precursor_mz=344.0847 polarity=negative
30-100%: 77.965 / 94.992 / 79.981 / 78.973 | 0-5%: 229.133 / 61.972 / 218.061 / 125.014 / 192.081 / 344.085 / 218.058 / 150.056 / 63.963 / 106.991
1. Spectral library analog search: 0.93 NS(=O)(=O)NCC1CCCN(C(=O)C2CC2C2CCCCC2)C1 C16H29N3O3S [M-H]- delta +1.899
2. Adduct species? [M-H]-
3. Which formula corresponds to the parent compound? C14H20ClN3O3S
4. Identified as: N-{[1-(2-chloro-4-methylbenzoyl)piperidin-2-yl]methyl}aminosulfonamide
5. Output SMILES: NS(=O)(=O)NCC1CCCCN1C(=O)c1ccc(C)cc1Cl
6. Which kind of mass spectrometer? Bruker timsTOF Pro 2
7. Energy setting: 40 eV
8. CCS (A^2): 178.7
